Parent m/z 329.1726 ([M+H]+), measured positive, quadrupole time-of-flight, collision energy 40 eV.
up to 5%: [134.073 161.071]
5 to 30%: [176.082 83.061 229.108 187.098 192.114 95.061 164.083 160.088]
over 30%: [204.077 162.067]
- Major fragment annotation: 229.108 C12H13N4O+; 204.077 C10H10N3O2+; 176.082 C9H10N3O+; 162.067 C8H8N3O+; 83.061 C4H7N2+
- What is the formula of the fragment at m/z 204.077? C10H10N3O2+
- Provide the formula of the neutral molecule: C16H20N6O2
- Name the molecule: 6-methyl-N-[(2R,3R)-1-methyl-2-(1-methyl-1H-imidazol-2-yl)-6-oxopiperidin-3-yl]pyridazine-3-carboxamide
- Write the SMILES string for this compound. Cc1ccc(C(=O)NC2CCC(=O)N(C)C2c2nccn2C)nn1
